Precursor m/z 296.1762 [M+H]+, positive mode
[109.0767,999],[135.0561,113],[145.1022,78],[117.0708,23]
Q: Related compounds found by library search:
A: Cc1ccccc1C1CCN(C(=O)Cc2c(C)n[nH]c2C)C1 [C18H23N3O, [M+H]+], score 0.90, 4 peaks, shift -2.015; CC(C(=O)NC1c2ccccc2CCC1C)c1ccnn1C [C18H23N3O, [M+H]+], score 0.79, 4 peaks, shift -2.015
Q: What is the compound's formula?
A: C18H21N3O
Q: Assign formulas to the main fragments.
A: 145.1022 C11H13+; 135.0561 C7H7N2O+; 109.0767 C6H9N2+
Q: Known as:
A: 3-(3,3-dimethyl-2,3-dihydro-1H-inden-1-yl)-1-(3-methylpyridin-4-yl)urea
Q: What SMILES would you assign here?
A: Cc1cnccc1NC(=O)NC1CC(C)(C)c2ccccc21
Q: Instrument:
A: Bruker timsTOF Pro 2
Q: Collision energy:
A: 40 eV
Q: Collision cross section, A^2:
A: 173.6
